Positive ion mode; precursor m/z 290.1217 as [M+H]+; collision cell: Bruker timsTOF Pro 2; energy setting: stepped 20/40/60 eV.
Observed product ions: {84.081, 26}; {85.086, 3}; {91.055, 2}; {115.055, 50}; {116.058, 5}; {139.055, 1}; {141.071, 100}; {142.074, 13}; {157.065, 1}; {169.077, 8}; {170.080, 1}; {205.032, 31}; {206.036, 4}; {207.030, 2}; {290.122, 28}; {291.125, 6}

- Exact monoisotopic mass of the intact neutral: 289.1136
- Ion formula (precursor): C16H20NO2S+
- Product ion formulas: 205.032 C11H9O2S+, 141.071 C11H9+, 84.081 C5H10N+
- Can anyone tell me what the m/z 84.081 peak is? C5H10N+
- Which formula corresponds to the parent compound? C16H19NO2S
- Identify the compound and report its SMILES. Cc1ccc2cc(S(=O)(=O)N3CCCCC3)ccc2c1
